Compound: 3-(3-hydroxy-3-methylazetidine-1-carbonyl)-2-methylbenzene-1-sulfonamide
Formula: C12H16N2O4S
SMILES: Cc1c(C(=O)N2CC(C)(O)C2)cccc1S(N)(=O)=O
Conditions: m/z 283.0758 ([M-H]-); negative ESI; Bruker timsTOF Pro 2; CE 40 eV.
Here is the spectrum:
+++ > 30 %: 79.9811 [H2NO2S-], 169.0207 [C7H7NO2S-], 78.9730 [HNO2S-], 144.0455 [C9H6NO-]. ++ 5–30 %: 188.0712 [C11H10NO2-], 77.9653 [NO2S-], 159.0556, 225.0342 [C9H9N2O3S-], 192.9969 [C9H5O3S-], 134.0606 [C8H8NO-], 145.0413, 176.0710.
CCS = 167.4
